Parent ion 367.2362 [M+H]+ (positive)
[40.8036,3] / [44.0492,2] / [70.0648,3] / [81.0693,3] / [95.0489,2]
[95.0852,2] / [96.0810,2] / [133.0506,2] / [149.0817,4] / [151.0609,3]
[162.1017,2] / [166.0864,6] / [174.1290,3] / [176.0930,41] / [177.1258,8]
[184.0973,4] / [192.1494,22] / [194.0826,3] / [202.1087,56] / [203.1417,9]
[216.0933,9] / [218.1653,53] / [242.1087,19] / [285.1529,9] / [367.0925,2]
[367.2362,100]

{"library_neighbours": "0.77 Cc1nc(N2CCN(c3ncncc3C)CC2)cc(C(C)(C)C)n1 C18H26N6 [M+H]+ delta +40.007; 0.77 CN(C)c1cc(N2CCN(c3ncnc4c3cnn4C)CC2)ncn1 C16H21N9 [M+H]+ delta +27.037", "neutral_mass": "366.2280", "formula": "C19H26N8", "smiles": "Cc1nc(N2CCN(c3ncnc4ncn(C)c34)CC2)cc(C(C)(C)C)n1", "name": "6-[4-(6-tert-butyl-2-methylpyrimidin-4-yl)piperazin-1-yl]-7-methyl-7H-purine", "instrument": "Orbitrap ID-X", "collision_energy": "merged NCE 20/45/60"}
